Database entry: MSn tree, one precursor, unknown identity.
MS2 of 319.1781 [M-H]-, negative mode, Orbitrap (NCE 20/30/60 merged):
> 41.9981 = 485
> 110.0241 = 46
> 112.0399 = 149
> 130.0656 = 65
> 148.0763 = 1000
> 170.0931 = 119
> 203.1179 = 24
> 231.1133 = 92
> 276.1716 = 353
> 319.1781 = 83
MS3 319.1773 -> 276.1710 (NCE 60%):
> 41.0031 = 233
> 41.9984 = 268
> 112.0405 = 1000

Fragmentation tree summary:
C16H23N4O3- -(CHNO)-> C15H22N3O2-
Formula	C16H24N4O3
Smiles	CC(NC(=O)CNC(C)(C(N)=O)c1ccccc1)C(=O)N(C)C
